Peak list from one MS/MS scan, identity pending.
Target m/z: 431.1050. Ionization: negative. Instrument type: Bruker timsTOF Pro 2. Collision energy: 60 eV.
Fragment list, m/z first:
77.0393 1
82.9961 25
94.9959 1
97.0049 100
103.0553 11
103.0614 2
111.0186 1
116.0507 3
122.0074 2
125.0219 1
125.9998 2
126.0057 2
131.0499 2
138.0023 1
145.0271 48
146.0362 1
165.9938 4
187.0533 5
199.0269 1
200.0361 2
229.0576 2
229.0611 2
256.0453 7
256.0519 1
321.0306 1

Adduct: [M-H]-
Precursor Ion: C22H18F3N2O2S-
Fragments: 256.0453 C14H10NO2S-; 145.0271 C7H4F3-; 103.0553 C8H7-; 82.9961 C4H3S-
Formula: C22H19F3N2O2S
Groups: amide, benzene ring, thiophene, trifluoromethyl
Smiles: O=C(NC(Cc1ccccc1)C(=O)NCc1cccc(C(F)(F)F)c1)c1cccs1
